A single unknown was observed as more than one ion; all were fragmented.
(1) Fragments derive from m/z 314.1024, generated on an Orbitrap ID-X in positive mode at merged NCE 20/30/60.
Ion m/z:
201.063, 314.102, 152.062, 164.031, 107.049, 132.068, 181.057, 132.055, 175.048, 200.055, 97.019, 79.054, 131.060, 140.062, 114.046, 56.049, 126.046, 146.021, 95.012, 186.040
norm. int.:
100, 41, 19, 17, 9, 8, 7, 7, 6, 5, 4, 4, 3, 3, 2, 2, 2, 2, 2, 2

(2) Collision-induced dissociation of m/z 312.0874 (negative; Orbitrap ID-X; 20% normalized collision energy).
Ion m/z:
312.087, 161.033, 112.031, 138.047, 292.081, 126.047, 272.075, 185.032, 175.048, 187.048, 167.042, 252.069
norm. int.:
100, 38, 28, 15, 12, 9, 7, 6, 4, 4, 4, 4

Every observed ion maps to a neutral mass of 313.0951 from 314.1024 as [M+H]+; 313.0947 from 312.0874 as [M-H]-.
{"formula": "C13H11F4N5", "fragments": "from the [M+H]+ precursor, 201.063 C9H8F3N2+; 181.057 C9H7F2N2+; 164.031 C9H4F2N+; 152.062 C7H7FN3+; 132.055 C7H6N3+", "smiles": "c1(F)cncnc1NC1CN(c2cc(C(F)(F)F)ccn2)C1"}
